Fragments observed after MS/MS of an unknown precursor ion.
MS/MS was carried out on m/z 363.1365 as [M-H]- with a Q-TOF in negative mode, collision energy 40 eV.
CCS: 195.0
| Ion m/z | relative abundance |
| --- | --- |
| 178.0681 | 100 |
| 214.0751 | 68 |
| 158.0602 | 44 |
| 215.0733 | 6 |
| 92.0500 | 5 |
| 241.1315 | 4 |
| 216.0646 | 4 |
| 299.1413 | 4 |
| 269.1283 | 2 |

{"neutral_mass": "364.1435", "precursor_ion": "C18H20FN2O5-", "fragments": "216.0646 C12H10NO3-, 214.0751 C12H10N2O2-, 178.0681 C10H9FNO-, 158.0602 C10H8NO-, 92.0500 C6H6N-", "formula": "C18H21FN2O5", "rdbe": "9", "groups": "carboxylic acid, amide, lactam, benzene ring, aryl fluoride", "smiles": "Fc1ccc(N2CCCC2=O)cc1C(=O)N(CC(=O)O)C1CCOCC1"}
